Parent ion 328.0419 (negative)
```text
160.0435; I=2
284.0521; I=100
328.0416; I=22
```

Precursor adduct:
[M-H]-
Calculate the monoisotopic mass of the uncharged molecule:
329.0489
What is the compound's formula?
C14H16ClNO4S
What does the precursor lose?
CO2 (carbon dioxide) to 284.0521
Sum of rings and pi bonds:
7
Connectivity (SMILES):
S(=O)(=O)(c1cc(Cl)c(C)c(C(=O)O)c1)N1CC2CC1(C)C2
MS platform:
Bruker timsTOF Pro 2
Collision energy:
20 eV
CCS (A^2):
183.9
